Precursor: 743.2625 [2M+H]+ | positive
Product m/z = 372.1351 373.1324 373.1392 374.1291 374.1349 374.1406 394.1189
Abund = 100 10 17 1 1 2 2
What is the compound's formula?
C19H18FN3O4
MS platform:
Bruker timsTOF Pro 2
Collision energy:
20 eV
Collision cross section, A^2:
255.5
